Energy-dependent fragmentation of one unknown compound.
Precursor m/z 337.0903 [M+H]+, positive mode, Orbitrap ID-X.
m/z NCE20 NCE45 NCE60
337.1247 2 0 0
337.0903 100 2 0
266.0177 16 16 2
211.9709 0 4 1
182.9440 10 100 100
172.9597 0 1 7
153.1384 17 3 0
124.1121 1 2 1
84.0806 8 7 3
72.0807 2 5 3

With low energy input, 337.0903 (C16H22BrN2O+) is the prominent product ion; with high energy input, 182.9440 (C7H4BrO+) is.
{"fragments": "266.0177 C12H13BrNO+, 182.9440 C7H4BrO+, 153.1384 C9H17N2+", "formula": "C16H21BrN2O", "smiles": "O=C(c1cccc(Br)c1)N1CCC(N2CCCC2)CC1"}
